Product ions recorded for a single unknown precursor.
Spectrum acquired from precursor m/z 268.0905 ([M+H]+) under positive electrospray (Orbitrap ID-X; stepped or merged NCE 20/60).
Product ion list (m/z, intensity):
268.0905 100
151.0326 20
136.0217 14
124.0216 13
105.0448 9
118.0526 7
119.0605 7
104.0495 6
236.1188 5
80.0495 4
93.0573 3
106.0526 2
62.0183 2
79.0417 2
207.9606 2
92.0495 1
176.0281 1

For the [M+H]+ case the neutral comes to 268.0905 - 1.0073 = 267.0832 Da.
Note: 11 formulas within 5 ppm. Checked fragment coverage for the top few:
C15H13N3S +0.8 ppm, 98%
C14H15ClFNO +2.3 ppm, 16%
C13H15FNO2P +2.9 ppm, 16%
C12H14FN3OS -3.5 ppm, 93%
C12H11F2N3O2 +4.8 ppm, 42%
Going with C15H13N3S here - most fragments fit it, +0.8 ppm off, RDBE 11.
Fragments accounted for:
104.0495 C7H6N+, loss of C8H8N2S
80.0495 C5H6N+, loss of C10H8N2S
Which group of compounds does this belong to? Aniline and substituted anilines
With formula C15H13N3S, the structure that explains the spectrum is Cc1cccc(Nc2nc(-c3ccncc3)cs2)c1.
A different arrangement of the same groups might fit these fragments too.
